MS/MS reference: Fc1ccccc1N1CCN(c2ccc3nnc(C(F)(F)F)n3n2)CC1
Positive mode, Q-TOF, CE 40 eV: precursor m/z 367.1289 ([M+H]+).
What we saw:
BIG PEAKS, over 30%: 138.072 [C8H9FN+]; 230.065 [C8H7F3N5+]. MID-SIZE PEAKS, 5 to 30%: 189.039 [C6H4F3N4+]; 210.059 [C8H6F2N5+]; 169.033 [C6H3F2N4+]; 230.110; 178.091; 124.056 [C7H7FN+]; 150.072 [C9H9FN+]; 122.041 [C7H5FN+]; 367.131 [C16H15F4N6+]; 179.098 [C10H12FN2+]; 136.056 [C8H7FN+]; 256.081 [C10H9F3N5+]; 141.027; 151.069 [C8H8FN2+]; 118.066 [C8H8N+]; 91.055; 117.057; 152.088 [C9H11FN+].
CCS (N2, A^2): 182.6
